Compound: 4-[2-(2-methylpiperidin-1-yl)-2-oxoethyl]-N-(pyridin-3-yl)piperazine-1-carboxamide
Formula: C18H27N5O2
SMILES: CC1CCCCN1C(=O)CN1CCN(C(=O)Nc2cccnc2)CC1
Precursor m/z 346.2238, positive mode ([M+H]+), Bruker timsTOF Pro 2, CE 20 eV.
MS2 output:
226.1914 [100] <C12H24N3O+>; 121.0400 [19] <C6H5N2O+>; 99.0920 [10] <C5H11N2+>; 346.2238 [4] <C18H28N5O2+>; 219.1244 [2] <C11H15N4O+>
CCS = 189.3
